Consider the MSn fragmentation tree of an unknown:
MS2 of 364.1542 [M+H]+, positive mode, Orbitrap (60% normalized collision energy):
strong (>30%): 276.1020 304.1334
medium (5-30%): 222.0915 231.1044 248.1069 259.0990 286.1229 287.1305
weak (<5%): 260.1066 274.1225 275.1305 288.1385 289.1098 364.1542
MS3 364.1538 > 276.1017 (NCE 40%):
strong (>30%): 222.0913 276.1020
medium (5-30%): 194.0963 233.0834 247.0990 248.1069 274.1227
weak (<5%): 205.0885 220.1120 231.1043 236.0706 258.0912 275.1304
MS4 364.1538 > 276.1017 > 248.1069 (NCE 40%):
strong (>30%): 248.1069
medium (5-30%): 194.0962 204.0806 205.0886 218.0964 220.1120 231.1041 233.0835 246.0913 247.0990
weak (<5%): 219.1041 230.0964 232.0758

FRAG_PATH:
C22H22NO4+ -(C4H8O2)-> C18H14NO2+ -(CO)-> C17H14NO+
Formula: C22H21NO4
Smiles: COC(=O)C(O)c1c(C)nc2ccccc2c1-c1ccc2c(c1)CCCO2
